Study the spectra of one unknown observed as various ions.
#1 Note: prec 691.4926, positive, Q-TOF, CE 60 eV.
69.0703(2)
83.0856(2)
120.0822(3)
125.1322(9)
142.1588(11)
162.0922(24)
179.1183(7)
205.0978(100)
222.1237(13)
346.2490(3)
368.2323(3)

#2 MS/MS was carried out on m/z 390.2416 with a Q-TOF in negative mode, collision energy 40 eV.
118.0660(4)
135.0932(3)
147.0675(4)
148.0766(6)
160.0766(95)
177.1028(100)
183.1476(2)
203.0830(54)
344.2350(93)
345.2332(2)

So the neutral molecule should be 345.2427 from 691.4926 as [2M+H]+, 345.2434 from 390.2416 as [M+HCOO]-.
{"formula": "C20H31N3O2", "fragments": "from the [2M+H]+ precursor, 222.1237 C11H16N3O2+, 205.0978 C11H13N2O2+, 162.0922 C10H12NO+, 142.1588 C9H20N+, 125.1322 C9H17+", "smiles": "C1(C)(C)CCC(NC(=O)NCCc2ccc(NC(C)=O)cc2)C(C)C1", "name": "N-[4-(2-{[(2,4,4-trimethylcyclohexyl)carbamoyl]amino}ethyl)phenyl]acetamide"}
